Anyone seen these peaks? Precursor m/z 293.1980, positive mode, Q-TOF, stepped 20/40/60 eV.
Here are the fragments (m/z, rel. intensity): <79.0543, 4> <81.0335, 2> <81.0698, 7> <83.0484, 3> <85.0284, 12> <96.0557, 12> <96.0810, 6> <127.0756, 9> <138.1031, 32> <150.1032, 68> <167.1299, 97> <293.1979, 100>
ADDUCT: [M+H]+
FORMULA: C15H24N4O2
SMILES: O=C(CCC1CCCO1)NCc1nnc2n1CCCCC2
